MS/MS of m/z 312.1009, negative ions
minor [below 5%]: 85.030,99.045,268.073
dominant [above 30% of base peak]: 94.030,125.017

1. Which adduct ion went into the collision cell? [M-H]-
2. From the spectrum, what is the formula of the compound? C15H20ClNO4
3. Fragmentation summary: 125.017 C7H6Cl-, 94.030 C5H4NO-
4. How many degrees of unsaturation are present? 6
5. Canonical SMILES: c1cc(Cl)ccc1CC(=O)NCC1(OCCO)CCOC1
6. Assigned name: 2-(4-chlorophenyl)-N-{[3-(2-hydroxyethoxy)oxolan-3-yl]methyl}acetamide
7. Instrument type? Bruker timsTOF Pro 2
8. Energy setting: 40 eV
9. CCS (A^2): 182.7
